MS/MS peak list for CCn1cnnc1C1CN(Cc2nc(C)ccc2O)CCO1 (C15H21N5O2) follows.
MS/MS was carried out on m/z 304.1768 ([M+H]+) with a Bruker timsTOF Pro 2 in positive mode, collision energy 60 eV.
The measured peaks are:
high (>30%): 84.0566 [C3H6N3+]; 86.0610 [C4H8NO+]; 94.0661 [C6H8N+]; 98.0721 [C4H8N3+]; 110.0721 [C5H8N3+]; 122.0608 [C7H8NO+]. mid (5-30%): 70.0410 [C2H4N3+]; 82.0407 [C3H4N3+]; 93.0579 [C6H7N+]; 96.0566 [C4H6N3+]; 112.0511 [C4H6N3O+]; 112.0879 [C5H10N3+]; 124.0877 [C6H10N3+]; 126.0669 [C5H8N3O+]; 128.0830 [C5H10N3O+]; 183.1251 [C8H15N4O+].
